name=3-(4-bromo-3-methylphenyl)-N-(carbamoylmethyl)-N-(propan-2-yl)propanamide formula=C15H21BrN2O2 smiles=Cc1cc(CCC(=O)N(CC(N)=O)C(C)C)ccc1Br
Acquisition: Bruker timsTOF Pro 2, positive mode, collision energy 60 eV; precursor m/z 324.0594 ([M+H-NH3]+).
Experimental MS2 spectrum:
peak_mz = [72.082,77.039,78.046,91.055,91.060,103.055,104.062,115.055,116.062,117.070,118.078,182.981,196.994]
rel = [19,14,17,7,4,30,54,22,4,100,83,81,3]
ion = ["C4H10N+","C6H5+","","C7H7+","","C8H7+","C8H8+","C9H7+","C9H8+","C9H9+","C9H10+","C8H8Br+",""]
CCS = 161.6
